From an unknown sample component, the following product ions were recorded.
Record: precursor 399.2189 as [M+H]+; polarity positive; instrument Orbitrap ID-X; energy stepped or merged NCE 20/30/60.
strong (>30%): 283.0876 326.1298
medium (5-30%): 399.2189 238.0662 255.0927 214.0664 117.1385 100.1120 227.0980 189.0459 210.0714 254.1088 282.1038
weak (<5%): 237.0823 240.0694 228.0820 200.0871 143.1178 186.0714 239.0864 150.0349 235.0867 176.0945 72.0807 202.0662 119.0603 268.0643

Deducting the [M+H]+ adduct from the precursor gives 399.2189 - 1.0073 = 398.2116 Da.
Considering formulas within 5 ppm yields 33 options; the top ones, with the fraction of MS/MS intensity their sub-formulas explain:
C15H35N4O4PS -0.1 ppm, 97%
C22H27FN4O2 -0.5 ppm, 100%
C16H35ClN4O3S -0.5 ppm, 99%
C12H25F3N10O2 +0.5 ppm, 94%
C13H29F2N8O2P -0.7 ppm, 96%
Selected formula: C22H27FN4O2 (error -0.5 ppm, RDBE 11).
Annotated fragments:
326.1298 C18H17FN3O2+, loss of diethylamine (C4H11N)
283.0876 C16H12FN2O2+, loss of C6H16N2
255.0927 C15H12FN2O+, loss of C7H16N2O
238.0662 C15H9FNO+, loss of C7H19N3O
227.0980 C14H12FN2+, loss of C8H16N2O2
117.1385 C6H17N2+, loss of C16H11FN2O2
100.1120 C6H14N+, loss of C16H14FN3O2
Fragment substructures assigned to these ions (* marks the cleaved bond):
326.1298 *CCNC(=O)c1c(C)[nH]c(C=C2C(=O)Nc3ccc(F)cc32)c1C
283.0876 *C(=O)c1c(C)[nH]c(C=C2C(=O)Nc3ccc(F)cc32)c1C
255.0927 *c1c(C)[nH]c(C=C2C(=O)Nc3ccc(F)cc32)c1C
117.1385 *NCCN(CC)CC
Taken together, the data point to Sunitinib (C22H27FN4O2; C(C)N(CC)CCNC(=O)c1c(C)[nH]c(C=C2C(=O)Nc3ccc(F)cc32)c1C).
Molecule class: Organoheterocyclic compounds > Indoles and derivatives > Indolines
